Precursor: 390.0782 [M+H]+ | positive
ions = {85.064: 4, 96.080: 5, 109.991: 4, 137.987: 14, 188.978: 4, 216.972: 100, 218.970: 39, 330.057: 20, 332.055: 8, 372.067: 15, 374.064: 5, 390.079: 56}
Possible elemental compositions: C10H15F3N5O6P (-0.7 ppm), C16H20ClNO6S (+2.4 ppm), C9H20ClF4N5OS2 (-6.3 ppm); 179 CHNOPSFCl formulas within 10 ppm. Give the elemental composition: C16H20ClNO6S. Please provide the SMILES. CS(=O)(=O)c1ccc(Cl)c(C(=O)N(CCC(=O)O)CC2CCCO2)c1. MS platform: Bruker timsTOF Pro 2. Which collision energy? stepped 20/40/60 eV. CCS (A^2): 181.4.
